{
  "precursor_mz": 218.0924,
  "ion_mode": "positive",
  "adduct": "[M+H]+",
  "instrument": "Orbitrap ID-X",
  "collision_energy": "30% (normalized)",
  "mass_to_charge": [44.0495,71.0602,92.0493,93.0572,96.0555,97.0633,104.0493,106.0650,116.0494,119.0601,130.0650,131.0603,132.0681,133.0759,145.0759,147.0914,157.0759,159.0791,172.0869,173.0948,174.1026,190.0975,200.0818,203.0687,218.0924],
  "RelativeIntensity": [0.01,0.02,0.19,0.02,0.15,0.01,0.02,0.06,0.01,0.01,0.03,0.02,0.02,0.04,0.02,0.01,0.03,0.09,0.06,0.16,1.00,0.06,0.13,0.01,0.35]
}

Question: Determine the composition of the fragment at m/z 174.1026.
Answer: C10H12N3+
Question: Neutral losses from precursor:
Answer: CO2 (carbon dioxide) to 174.1026
Question: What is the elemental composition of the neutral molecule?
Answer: C11H11N3O2
Question: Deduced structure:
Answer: Cn1ccc(Nc2ccc(C(=O)O)cc2)n1
